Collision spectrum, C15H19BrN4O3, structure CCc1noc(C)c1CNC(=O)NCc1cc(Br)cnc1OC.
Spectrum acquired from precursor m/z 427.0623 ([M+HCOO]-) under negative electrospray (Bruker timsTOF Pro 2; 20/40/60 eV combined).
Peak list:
m/z	intensità
78.9180	362
146.0362	133
214.9819	83
225.9646	38
269.1043	999
270.1129	51
349.0298	607
381.0574	108
